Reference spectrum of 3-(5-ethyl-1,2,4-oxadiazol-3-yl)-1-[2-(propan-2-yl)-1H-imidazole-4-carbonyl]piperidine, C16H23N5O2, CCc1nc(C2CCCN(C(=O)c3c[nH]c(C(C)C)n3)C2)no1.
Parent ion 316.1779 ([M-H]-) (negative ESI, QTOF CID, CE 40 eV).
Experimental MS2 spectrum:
+++ >30%	97.0414,218.1307
++ 5-30%	109.0776,152.0840,180.1142
+ <5%	107.0610,108.0676,124.0873
